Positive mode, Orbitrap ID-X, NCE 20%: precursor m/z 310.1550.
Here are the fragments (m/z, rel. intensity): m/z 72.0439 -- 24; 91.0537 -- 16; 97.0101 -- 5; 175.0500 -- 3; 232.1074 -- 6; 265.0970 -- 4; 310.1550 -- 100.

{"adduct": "[M+H]+", "neutral_mass": "309.1477", "precursor_ion": "C18H20N3O2+", "neutral_losses": "C6H6 (benzene) to 232.1074", "formula": "C18H19N3O2", "smiles": "Cc1nc2c(O)cc(C(=O)N(C)C)cc2n1Cc1ccccc1"}
